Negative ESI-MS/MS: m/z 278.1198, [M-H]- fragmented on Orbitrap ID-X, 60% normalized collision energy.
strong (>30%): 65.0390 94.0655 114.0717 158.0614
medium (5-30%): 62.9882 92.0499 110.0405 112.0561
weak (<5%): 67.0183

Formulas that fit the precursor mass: C13H20F3NS (+0.8 ppm), C8H18FN7OS (-2.4 ppm), C10H19ClFN5O (+3.1 ppm), C12H19F2NO4 (-4.1 ppm), C10H22ClN5S (-4.9 ppm); 11 CHNOPSFCl formulas within 5 ppm
What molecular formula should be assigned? C12H19F2NO4
In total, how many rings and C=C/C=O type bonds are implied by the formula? 3
Can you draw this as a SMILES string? O=C(O)C1(C)CCN(C(=O)OC(C)(C)C)CC1(F)F
